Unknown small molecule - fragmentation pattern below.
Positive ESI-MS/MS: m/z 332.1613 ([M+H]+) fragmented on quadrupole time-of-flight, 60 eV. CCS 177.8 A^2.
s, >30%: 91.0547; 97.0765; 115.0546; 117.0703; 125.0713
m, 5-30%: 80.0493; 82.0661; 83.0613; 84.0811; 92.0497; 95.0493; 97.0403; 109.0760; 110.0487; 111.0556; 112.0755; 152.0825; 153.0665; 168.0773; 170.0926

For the [M+H]+ case the neutral comes to 332.1613 - 1.0073 = 331.1540 Da.
There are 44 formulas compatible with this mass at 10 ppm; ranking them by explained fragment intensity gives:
C10H21N9O2S +0.4 ppm, 100%
C17H21N3O4 +2.5 ppm, 100%
C15H18FN7O -5.0 ppm, 100%
C11H22N7O3P +5.6 ppm, 100%
C10H18FN9O3 +7.1 ppm, 100%
Rather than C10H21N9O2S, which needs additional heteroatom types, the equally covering C17H21N3O4 is selected (+2.5 ppm, RDBE 9).
Major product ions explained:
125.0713 C6H9N2O+, loss of C11H13NO3
117.0703 C9H9+, loss of C8H13N3O4
115.0546 C9H7+, loss of C8H15N3O4
97.0765 C5H9N2+, loss of C12H13NO4
91.0547 C7H7+, loss of C10H15N3O4; benzyl/tropylium
This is 5-[1-(2-hydroxy-2-methyl-3-phenylpropanoyl)piperidin-4-yl]-2,3-dihydro-1,3,4-oxadiazol-2-one (C17H21N3O4): CC(O)(Cc1ccccc1)C(=O)N1CCC(c2n[nH]c(=O)o2)CC1
